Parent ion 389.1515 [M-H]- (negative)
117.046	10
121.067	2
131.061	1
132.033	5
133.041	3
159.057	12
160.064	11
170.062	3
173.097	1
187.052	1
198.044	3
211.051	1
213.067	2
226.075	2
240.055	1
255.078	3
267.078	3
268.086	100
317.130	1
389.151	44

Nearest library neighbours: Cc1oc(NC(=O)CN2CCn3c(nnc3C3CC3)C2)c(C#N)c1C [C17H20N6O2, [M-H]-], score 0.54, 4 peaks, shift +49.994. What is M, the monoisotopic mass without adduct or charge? 390.1580. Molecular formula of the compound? C23H22N2O4. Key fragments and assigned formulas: 268.086 C15H12N2O3-, 160.064 C9H8N2O-, 159.057 C9H7N2O-. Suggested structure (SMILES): Cc1ccc(OCc2ccc(C(=O)N3CCC(=O)Nc4ccccc43)o2)c(C)c1. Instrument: Bruker timsTOF Pro 2. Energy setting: stepped 20/40/60 eV. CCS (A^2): 190.8.
